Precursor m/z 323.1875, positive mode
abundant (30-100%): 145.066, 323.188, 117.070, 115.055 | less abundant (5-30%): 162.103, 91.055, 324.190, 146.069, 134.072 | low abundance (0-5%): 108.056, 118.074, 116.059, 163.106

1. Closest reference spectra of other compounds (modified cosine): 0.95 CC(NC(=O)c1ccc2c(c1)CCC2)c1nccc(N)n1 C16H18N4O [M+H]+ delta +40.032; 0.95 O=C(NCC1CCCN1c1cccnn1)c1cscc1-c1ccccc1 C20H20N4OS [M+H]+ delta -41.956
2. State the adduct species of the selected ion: [M+H]+
3. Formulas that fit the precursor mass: C17H27N2O2P (-2.5 ppm), C19H22N4O (+2.7 ppm), C11H26N6O3S (+4.7 ppm), C16H26N4OS (-7.8 ppm), C13H27ClN4O3 (+9.5 ppm); 24 CHNOPSFCl formulas within 10 ppm
4. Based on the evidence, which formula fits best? C19H22N4O
5. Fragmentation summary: 162.103 C9H12N3+; 145.066 C10H9O+; 117.070 C9H9+; 115.055 C9H7+; 91.055 C7H7+
6. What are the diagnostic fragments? 91.055 = benzyl/tropylium
7. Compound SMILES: O=C(NC1CCCN(c2ncccn2)C1)c1cccc2c1CCC2
8. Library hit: N-[1-(pyrimidin-2-yl)piperidin-3-yl]-2,3-dihydro-1H-indene-4-carboxamide
9. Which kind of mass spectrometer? Bruker timsTOF Pro 2
10. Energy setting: stepped 20/40/60 eV
11. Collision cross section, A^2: 178.1
